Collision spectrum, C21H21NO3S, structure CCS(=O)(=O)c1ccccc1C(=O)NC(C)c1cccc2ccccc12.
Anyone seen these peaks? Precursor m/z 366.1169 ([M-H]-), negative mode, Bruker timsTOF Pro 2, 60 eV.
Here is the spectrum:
141.001:55 93.035:5 93.001:61 77.040:16 63.963:100
CCS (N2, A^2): 187.6
